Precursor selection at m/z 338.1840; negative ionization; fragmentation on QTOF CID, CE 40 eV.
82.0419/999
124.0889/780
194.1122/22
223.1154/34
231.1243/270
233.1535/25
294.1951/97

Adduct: [M-H]-
Candidate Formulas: C15H25N5O4 (+1.8 ppm), C16H26FN5S (+5.8 ppm), C15H30FNO4S (+9.8 ppm); 25 CHNOPSFCl formulas within 10 ppm
Formula: C15H25N5O4
Smiles: C(C(=O)O)N(C)C1CN(CC(=O)N=c2cc[nH]n2CCC)CC1O
